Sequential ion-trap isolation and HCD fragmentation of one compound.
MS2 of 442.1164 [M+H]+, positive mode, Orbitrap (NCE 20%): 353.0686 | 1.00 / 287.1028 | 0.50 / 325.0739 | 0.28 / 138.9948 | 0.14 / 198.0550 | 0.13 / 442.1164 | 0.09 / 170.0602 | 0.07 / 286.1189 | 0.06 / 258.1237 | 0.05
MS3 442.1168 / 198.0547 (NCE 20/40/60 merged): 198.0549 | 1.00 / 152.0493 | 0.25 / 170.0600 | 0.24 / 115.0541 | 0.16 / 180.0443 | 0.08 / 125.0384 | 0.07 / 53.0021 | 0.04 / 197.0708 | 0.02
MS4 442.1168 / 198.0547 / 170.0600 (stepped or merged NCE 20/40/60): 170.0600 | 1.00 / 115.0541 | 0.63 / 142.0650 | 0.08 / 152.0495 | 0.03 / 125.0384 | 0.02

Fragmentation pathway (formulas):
C22H21ClN3O5+, minus C10H13ClN2O3 gives C12H8NO2+, minus CO gives C11H8NO+
Question: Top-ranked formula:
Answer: C22H20ClN3O5
Question: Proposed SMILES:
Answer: O=c1cc(CC(NC(=O)c2ccc(Cl)cc2)C(=O)NC(C)C(=O)O)c2ccccc2[nH]1
